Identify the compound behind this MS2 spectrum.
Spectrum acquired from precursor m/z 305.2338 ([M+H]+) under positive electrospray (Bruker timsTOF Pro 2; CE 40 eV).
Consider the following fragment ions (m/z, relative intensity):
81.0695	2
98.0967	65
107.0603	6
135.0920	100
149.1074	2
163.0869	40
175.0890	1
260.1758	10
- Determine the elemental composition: C17H28N4O
- Substructures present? amide, tertiary amine, pyrazole
- Enter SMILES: CN(C)C1CCCN(C(=O)Cc2cnn3c2CCCC3)CC1
